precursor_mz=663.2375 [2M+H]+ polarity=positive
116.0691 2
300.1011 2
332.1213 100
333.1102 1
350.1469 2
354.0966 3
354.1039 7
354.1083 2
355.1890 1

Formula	C14H16F3N3O3
Groups	ester, amide, methoxy, pyrazole, trifluoromethyl
Smiles	COC(=O)C1(NC(=O)C2CCc3[nH]nc(C(F)(F)F)c3C2)CC1
Instrument	Bruker timsTOF Pro 2
Collision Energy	20 eV
Ccs	233.0
